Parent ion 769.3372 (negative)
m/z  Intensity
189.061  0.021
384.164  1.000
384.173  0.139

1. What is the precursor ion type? [2M-H]-
2. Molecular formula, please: C17H22F3N5O2
3. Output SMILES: O=C1NC(=O)C2(CCC(NCC3CCc4nc(C(F)(F)F)cn4C3)CC2)N1
4. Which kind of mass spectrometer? Bruker timsTOF Pro 2
5. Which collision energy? 60 eV
6. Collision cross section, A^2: 285.9
